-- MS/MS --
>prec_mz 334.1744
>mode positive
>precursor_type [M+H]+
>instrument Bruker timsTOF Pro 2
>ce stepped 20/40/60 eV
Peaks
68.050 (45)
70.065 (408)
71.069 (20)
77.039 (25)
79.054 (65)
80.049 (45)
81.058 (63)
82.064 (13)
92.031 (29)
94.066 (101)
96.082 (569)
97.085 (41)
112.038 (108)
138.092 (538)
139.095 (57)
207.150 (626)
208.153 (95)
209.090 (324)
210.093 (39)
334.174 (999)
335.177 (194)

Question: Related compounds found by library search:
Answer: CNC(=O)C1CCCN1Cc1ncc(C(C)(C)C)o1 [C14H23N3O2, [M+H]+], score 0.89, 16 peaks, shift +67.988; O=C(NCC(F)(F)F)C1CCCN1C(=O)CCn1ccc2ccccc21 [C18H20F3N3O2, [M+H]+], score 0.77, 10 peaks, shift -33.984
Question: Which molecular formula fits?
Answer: C15H22F3N3O2
Question: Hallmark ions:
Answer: 70.065 = pyrrolinium (proline/pyrrolidine immonium)
Question: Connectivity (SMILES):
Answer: CC(C)(C)c1cnc(CN2CCCC2C(=O)NCC(F)(F)F)o1
Question: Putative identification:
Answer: 1-[(5-tert-butyl-1,3-oxazol-2-yl)methyl]-N-(2,2,2-trifluoroethyl)pyrrolidine-2-carboxamide
